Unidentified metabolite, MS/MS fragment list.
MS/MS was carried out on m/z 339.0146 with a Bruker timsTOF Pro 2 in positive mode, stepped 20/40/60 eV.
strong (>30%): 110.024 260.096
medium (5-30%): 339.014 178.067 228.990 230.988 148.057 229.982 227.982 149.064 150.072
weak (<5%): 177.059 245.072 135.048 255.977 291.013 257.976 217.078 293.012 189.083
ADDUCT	[M+H]+
FORMULA	C14H12BrFN2O2
SMILES	Cc1cc(C(=O)N2CCCc3cc(Br)cc(F)c32)no1
